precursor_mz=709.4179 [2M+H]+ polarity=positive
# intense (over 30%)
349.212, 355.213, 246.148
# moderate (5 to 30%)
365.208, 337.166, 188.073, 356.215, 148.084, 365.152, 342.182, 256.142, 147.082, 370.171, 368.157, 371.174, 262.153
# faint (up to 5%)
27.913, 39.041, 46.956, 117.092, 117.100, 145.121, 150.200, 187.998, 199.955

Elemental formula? C20H26N4O2
Give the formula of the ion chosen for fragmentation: C40H53N8O4+
Major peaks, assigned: 355.213 C20H27N4O2+, 337.166 C19H21N4O2+, 246.148 C15H20NO2+, 147.082 C10H11O+
RDB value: 10
Annotated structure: COc1ccccc1C=CCN1CC(OC)CC1c1nnc2n1CCC2
Instrument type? Bruker timsTOF Pro 2
Collision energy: 20/40/60 eV combined
Collision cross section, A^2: 253.8
